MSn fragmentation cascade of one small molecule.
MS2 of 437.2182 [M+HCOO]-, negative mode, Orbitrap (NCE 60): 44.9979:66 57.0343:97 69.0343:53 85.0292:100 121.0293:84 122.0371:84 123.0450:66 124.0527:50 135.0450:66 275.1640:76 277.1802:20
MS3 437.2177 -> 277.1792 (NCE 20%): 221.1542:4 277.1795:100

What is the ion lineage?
C23H33O8- -(C6H8O5)-> C17H25O3-
{"formula": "C22H32O6", "smiles": "C12(CC3C(C)=CCC4C(C)(C(=O)O)CCCC34C)OC1C(O)C(=C)C(O)C2O", "name": "Epoxyphomalin C"}
